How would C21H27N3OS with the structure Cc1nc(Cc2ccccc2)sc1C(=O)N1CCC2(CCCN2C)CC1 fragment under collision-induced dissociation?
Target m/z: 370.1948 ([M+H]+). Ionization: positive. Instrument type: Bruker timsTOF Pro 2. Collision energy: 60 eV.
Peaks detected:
M/Z | Int. | Ion
70.9957 | 0.03 | 
91.0548 | 1.00 | C7H7+
103.0547 | 0.05 | 
144.0815 | 0.12 | 
147.0266 | 0.11 | 
148.0341 | 0.18 | 
161.0427 | 0.05 | 
188.0538 | 0.82 | C11H10NS+
216.0483 | 0.37 | C12H10NOS+
Collision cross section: 191.3
